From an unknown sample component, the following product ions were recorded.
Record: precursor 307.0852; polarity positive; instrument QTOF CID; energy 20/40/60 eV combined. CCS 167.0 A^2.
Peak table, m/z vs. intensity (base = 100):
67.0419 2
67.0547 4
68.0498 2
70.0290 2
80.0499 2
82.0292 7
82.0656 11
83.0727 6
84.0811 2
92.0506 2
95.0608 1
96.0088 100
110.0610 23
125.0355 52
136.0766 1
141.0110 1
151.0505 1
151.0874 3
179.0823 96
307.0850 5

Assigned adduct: [M+H]+. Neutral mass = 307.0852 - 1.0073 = 306.0779 Da.
69 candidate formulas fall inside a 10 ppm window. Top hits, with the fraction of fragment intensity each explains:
C10H12F2N4O5 +1.1 ppm, 100%
C13H14N4O3S -2.4 ppm, 100%
C15H15ClN2O3 +2.6 ppm, 100%
C14H15N2O4P +3.2 ppm, 100%
Tie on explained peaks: C15H15ClN2O3 vs C10H12F2N4O5. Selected C15H15ClN2O3 at +2.6 ppm, RDBE 9.
Reading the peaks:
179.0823 C9H11N2O2+, loss of C6H5ClO
110.0610 C6H8NO+, loss of C9H8ClNO2
96.0088 C4H2NO2+, loss of C11H14ClNO
82.0656 C5H8N+, loss of C10H8ClNO3
82.0292 C4H4NO+, loss of C11H12ClNO2
Substructures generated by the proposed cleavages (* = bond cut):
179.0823 *C1CCN(C(=O)c2ccon2)CC1
110.0610 *C(=O)N1CCC(*)CC1
96.0088 *C(=O)c1ccon1
82.0656 *C1CCN(*)CC1
Output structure O=C(c1ccon1)N1CCC(Oc2ccccc2Cl)CC1, formula C15H15ClN2O3.
